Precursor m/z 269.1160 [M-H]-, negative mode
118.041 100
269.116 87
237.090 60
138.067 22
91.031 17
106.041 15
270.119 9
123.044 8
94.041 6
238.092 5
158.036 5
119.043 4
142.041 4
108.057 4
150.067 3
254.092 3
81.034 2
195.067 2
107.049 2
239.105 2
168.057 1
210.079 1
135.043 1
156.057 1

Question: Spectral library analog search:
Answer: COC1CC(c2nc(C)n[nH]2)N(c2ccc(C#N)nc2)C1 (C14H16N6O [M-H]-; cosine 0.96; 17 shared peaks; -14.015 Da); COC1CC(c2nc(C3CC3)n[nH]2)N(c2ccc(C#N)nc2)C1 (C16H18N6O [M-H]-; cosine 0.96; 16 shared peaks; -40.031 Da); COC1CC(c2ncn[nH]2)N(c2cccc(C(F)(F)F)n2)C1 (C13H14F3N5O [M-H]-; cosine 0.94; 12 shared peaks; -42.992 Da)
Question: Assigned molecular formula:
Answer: C13H14N6O
Question: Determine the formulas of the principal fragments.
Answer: 237.090 C12H9N6-; 158.036 C8H4N3O-; 142.041 C8H4N3-; 138.067 C6H8N3O-; 118.041 C6H4N3-; 106.041 C5H4N3-; 94.041 C4H4N3-; 91.031 C5H3N2-
Question: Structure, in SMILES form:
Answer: COC1CC(c2ncn[nH]2)N(c2cc(C#N)ccn2)C1
Question: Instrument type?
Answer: Bruker timsTOF Pro 2
Question: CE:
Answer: 20/40/60 eV combined
Question: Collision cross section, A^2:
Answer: 164.3
